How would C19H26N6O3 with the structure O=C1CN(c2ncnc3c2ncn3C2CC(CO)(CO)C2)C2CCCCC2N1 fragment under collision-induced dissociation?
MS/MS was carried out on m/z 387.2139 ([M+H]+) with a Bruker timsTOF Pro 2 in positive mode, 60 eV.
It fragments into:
81.071 <6>
98.097 <11>
110.097 <6>
136.063 <28>
148.063 <100>
174.078 <6>
176.057 <7>
216.125 <42>
228.125 <6>
245.152 <5>
273.147 <30>
CCS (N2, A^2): 199.8
